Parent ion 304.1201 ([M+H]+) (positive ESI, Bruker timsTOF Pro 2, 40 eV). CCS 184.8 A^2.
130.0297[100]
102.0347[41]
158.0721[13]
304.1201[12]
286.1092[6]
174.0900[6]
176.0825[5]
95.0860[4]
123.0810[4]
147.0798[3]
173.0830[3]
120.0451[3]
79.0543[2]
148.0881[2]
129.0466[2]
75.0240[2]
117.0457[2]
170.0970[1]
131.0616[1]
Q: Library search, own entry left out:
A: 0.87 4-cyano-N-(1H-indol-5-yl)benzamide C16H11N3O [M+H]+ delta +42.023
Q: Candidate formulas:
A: C14H14FN5O2 (-1.1 ppm), C17H13N5O (+2.7 ppm), C10H23Cl2N3O3 (+3.9 ppm), C13H19ClFN3O2 (-7.1 ppm), C8H21N3O7S (+9.2 ppm); 35 CHNOPSFCl formulas within 10 ppm
Q: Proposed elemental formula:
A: C17H13N5O
Q: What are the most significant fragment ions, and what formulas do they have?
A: 158.0721 C9H8N3+, 130.0297 C8H4NO+, 102.0347 C7H4N+
Q: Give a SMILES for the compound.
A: Cn1cnc(-c2cccc(NC(=O)c3cccc(C#N)c3)c2)n1
